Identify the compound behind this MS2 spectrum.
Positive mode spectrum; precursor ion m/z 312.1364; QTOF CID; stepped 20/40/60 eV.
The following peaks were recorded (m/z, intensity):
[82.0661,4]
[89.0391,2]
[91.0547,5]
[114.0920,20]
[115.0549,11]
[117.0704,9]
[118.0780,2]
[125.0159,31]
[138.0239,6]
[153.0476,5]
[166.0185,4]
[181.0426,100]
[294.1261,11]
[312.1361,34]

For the [M+H]+ case the neutral comes to 312.1364 - 1.0073 = 311.1291 Da.
Of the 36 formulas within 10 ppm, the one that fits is C16H22ClNO3 (+1.0 ppm, RDBE 6).
Assigned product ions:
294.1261 C16H21ClNO2+, loss of water (H2O)
181.0426 C10H10ClO+, loss of C6H13NO2
153.0476 C9H10Cl+, loss of C7H13NO3
138.0239 C8H7Cl+, loss of C8H16NO3
125.0159 C7H6Cl+, loss of C9H17NO3; chlorobenzyl
117.0704 C9H9+, loss of C7H14ClNO3
115.0549 C9H7+, loss of C7H16ClNO3
114.0920 C6H12NO+, loss of C10H11ClO2
91.0547 C7H7+, loss of C9H16ClNO3; benzyl/tropylium
Substructure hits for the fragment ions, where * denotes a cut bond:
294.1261 *CC1CC(OC)CN1C(=O)c1ccc(C(C)C)c(Cl)c1
181.0426 *C(=O)c1ccc(C(C)C)c(Cl)c1
153.0476 *c1ccc(C(C)C)c(Cl)c1
117.0704 *c1ccc(C(C)C)c(*)c1
Confirmed: COC1CC(CO)N(C(=O)c2ccc(C(C)C)c(Cl)c2)C1 (C16H22ClNO3).
